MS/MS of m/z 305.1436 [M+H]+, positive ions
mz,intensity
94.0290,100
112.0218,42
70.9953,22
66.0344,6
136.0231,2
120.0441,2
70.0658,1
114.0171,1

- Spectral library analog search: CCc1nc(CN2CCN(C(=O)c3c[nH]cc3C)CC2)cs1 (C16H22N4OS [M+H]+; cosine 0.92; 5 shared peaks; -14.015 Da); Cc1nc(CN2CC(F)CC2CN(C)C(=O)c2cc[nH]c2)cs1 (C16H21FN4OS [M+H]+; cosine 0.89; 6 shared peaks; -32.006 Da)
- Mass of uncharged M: 304.1358
- MolecularFormula: C15H20N4OS
- Which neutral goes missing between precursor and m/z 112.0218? C10H15N3O
- Please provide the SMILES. Cc1nc(CN2CCCN(C(=O)c3cc[nH]c3)CC2)cs1
- Instrument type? Bruker timsTOF Pro 2
- Which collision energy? 60 eV
- CCS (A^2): 167.1
